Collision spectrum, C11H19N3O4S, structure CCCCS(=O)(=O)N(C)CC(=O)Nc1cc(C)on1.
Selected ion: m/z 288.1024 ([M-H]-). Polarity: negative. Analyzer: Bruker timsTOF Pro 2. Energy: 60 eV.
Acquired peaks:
msms = [
    (63.963,23),
    (96.033,10),
    (97.041,48),
    (112.052,100),
    (153.055,8),
    (153.059,2)
]
CCS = 166.1
